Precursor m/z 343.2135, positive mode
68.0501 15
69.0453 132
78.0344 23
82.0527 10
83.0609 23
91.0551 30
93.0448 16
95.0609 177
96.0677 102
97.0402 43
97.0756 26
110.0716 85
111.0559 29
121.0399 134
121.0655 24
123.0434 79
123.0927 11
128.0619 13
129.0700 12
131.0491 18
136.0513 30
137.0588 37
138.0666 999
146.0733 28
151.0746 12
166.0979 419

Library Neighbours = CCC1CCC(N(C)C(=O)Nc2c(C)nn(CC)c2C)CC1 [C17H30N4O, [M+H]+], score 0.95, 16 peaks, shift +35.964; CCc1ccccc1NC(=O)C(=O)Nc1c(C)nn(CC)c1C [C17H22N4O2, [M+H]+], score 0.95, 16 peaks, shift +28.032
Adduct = [M+H]+
Formula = C19H26N4O2
Fragments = 166.0979 C8H12N3O+, 138.0666 C6H8N3O+, 121.0399 C6H5N2O+, 110.0716 C5H8N3+, 97.0402 C4H5N2O+, 96.0677 C5H8N2+, 95.0609 C5H7N2+, 69.0453 C3H5N2+
Smiles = CCn1nc(C)c(NC(=O)N2CCC(c3ccc(OC)cc3)C2)c1C
Instrument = Bruker timsTOF Pro 2
Collision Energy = 60 eV
Ccs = 195.4
